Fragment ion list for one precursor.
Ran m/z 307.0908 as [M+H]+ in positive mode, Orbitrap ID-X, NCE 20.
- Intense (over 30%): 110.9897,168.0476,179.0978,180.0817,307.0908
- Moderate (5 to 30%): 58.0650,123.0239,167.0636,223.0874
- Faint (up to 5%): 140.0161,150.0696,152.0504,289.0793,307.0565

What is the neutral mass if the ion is [M+H]+? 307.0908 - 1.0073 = 306.0835 Da.
Taking C15H15FN2O2S from the 31 candidates at 5 ppm (-1.0 ppm error, RDBE 9).
Assign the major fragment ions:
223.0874 C11H12FN2O2+, loss of C4H4S
180.0817 C10H11FNO+, loss of C5H5NOS
179.0978 C10H12FN2+, loss of C5H4O2S
168.0476 C8H10NOS+, loss of C7H6FNO
167.0636 C8H11N2S+, loss of C7H5FO2
123.0239 C7H4FO+, loss of C8H12N2OS
110.9897 C5H3OS+, loss of C10H13FN2O
58.0650 C3H8N+, loss of C12H8FNO2S
Substructure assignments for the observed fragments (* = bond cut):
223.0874 *C(=O)NCCCNC(=O)c1ccccc1F
180.0817 *CCCNC(=O)c1ccccc1F
168.0476 *CCCNC(=O)c1cccs1
123.0239 *C(=O)c1ccccc1F
Answer: N-(3-{[(2-fluorophenyl)carbonyl]amino}propyl)thiophene-2-carboxamide; C15H15FN2O2S; O=C(NCCCNC(=O)c1ccccc1F)c1cccs1
Some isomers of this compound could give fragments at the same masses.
